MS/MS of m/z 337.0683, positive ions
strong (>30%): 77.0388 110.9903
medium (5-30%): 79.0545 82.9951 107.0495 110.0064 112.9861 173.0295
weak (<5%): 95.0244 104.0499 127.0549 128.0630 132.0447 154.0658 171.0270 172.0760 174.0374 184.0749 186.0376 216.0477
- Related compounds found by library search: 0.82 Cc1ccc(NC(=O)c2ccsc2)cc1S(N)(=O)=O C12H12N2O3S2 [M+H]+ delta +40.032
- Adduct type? [M+H]+
- Enter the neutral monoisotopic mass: 336.0602
- Formulas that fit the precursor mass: C15H16N2O3S2 (+2.3 ppm), C12H14F6O2S (-2.5 ppm), C20H10F2O3 (+3.6 ppm), C10H16F4N2O2S2 (+6.2 ppm), C12H18Cl2N4OS (+9.5 ppm); 113 CHNOPSFCl formulas within 10 ppm
- Best-fit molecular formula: C15H16N2O3S2
- Suggested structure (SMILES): Cc1c(NC(=O)c2ccsc2)cccc1S(=O)(=O)NC1CC1
- Best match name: N-[3-(cyclopropylsulfamoyl)-2-methylphenyl]thiophene-3-carboxamide
- Instrument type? Bruker timsTOF Pro 2
- Which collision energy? 60 eV
- Collision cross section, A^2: 179.8
